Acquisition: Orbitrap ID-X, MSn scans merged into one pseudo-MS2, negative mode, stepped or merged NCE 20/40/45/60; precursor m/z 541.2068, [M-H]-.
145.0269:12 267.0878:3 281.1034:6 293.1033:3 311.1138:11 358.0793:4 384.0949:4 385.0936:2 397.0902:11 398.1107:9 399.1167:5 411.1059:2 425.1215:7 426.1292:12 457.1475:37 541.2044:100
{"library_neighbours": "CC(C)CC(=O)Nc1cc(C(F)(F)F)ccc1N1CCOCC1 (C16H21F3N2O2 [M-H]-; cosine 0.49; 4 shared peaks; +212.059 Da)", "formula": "C28H29F3N4O4", "precursor_ion": "C28H28F3N4O4-", "fragments": "311.1138 C16H15N4O3-; 281.1034 C15H13N4O2-; 145.0269 C7H4F3-", "rdbe": "15", "class": "Bipyridines and oligopyridines", "smiles": "Cc1ncc(NC(=O)c2cccc(C(F)(F)F)c2)cc1-c1cnc(OC2CCOCC2)c(N2CCOCC2)c1"}
